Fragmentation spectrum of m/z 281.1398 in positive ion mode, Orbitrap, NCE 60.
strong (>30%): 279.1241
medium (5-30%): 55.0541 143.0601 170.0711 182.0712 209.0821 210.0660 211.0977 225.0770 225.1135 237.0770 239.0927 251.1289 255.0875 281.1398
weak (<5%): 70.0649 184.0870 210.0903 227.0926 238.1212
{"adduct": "[M+H]+", "formula": "C16H16N4O", "groups": "aldehyde; aniline nitrogen; benzene ring; pyrrolidine; pyrazole; pyrimidine", "smiles": "Cc1nn2c(nc(N3CCCC3)c3ccccc32)c1C=O"}
